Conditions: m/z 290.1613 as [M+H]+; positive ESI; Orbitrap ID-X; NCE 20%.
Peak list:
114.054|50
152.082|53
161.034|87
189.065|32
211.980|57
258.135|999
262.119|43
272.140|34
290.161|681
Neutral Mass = 289.1539
Precursor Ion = C14H20N5O2+
Fragments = 258.135 C13H16N5O+; 189.065 C10H9N2O2+; 152.082 C7H10N3O+
Neutral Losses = CH4O (methanol) to 258.135
Formula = C14H19N5O2
Groups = methoxy; pyrazole; pyrimidine
Smiles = COc1cc(C)nc(N2CC(OC)(c3ccnn3C)C2)n1
